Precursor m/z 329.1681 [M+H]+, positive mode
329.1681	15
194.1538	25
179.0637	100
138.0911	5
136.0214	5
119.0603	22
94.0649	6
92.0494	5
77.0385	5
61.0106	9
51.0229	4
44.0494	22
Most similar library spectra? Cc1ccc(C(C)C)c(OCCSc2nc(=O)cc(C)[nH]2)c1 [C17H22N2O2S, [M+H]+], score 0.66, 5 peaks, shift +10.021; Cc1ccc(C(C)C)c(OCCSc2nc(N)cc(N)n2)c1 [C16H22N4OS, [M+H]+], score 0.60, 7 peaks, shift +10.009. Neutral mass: 328.1609. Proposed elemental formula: C19H24N2OS. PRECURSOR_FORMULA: C19H25N2OS+. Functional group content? aniline nitrogen; benzene ring. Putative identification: 1-[2-(4-tert-butylphenoxy)ethyl]-3-phenylthiourea. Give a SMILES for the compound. CC(C)(C)c1ccc(OCCNC(=S)Nc2ccccc2)cc1. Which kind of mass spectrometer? Orbitrap ID-X, MSn scans merged into one pseudo-MS2. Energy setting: merged NCE 20/30/40/60.
